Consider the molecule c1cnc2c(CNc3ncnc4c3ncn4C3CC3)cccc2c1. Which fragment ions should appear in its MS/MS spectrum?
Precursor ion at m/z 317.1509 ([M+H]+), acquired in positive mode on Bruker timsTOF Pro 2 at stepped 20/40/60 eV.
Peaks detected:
Ion m/z | 142.066 | 317.152 | 141.058 | 115.055 | 116.051
abundance | 100 | 49 | 11 | 10 | 5
annotation | C10H8N+ | C18H17N6+ | C10H7N+ | - | -
CCS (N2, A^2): 171.4
